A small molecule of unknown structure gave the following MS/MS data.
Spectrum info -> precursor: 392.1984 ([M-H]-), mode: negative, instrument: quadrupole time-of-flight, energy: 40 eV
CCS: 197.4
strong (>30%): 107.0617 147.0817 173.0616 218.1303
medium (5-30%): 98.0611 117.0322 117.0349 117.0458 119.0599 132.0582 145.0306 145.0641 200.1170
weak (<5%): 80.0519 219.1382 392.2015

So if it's [M-H]-, the molecule itself is 392.1984 + 1.0073 = 393.2057 Da.
10 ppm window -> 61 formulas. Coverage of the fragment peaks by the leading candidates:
C16H27N9OS -0.6 ppm, 100%
C23H27N3O3 +1.1 ppm, 100%
C20H28FN3O4 -1.8 ppm, 100%
C13H25F2N9O3 +2.1 ppm, 100%
Equal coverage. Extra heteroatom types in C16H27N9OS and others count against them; C23H27N3O3 stands (+1.1 ppm, RDBE 12).
The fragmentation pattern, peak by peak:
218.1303 C12H16N3O-, loss of C11H10O2
173.0616 C11H9O2-, loss of C12H17N3O
147.0817 C10H11O-, loss of C13H15N3O2
145.0306 C9H5O2-, loss of C14H21N3O
117.0458 C7H5N2-, loss of C16H21NO3
107.0617 C6H7N2-, loss of C17H19NO3
98.0611 C5H8NO-, loss of C18H18N2O2
Candidate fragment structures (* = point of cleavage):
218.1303 *Nc1ccccc1N1CCC(C(N)=O)CC1
173.0616 *C(=O)CC1CCOc2ccccc21
147.0817 *CC1CCOc2ccccc21
These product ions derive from NC(=O)C1CCN(c2ccccc2NC(=O)CC2CCOc3ccccc32)CC1, molecular formula C23H27N3O3.
